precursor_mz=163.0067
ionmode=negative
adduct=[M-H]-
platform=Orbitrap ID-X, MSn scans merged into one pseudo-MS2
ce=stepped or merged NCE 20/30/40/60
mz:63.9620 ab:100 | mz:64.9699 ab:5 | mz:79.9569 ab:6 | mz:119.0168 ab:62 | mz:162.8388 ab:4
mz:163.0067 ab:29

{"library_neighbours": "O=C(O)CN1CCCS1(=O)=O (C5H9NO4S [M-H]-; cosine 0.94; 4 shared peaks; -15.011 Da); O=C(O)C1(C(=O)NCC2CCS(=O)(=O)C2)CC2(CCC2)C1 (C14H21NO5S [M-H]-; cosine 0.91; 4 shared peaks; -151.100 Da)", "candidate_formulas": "C8H5ClN2 (-0.9 ppm), C5H8O4S (-2.2 ppm), C6HFN4O (+3.3 ppm)", "formula": "C5H8O4S", "fragments": "119.0168 C4H7O2S-; 79.9569 O3S-; 64.9699 HO2S-; 63.9620 O2S-", "smiles": "O=C(O)C1CCS(=O)(=O)C1"}
